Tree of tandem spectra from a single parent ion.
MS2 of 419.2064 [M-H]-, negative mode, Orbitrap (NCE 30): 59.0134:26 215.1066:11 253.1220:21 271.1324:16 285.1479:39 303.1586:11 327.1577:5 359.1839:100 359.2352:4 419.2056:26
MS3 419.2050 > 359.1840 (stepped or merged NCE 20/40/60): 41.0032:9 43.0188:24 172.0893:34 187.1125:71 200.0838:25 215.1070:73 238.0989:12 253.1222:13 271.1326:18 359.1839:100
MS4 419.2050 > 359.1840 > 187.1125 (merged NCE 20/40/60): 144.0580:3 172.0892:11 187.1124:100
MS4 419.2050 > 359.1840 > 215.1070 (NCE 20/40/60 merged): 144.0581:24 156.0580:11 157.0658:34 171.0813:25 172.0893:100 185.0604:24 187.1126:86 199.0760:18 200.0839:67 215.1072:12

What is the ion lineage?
C23H31O7- -(C2H4O2)-> C21H27O5- -(C8H12O4)-> C13H15O-
C23H31O7- -(C2H4O2)-> C21H27O5- -(C7H12O3)-> C14H15O2-
What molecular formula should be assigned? C23H32O7
Which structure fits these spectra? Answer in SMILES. c1(O)cc(C(C)C)cc2c1C1(C)C(O)CCC(C)(C(=O)OC)C1C(OC(C)=O)C2O
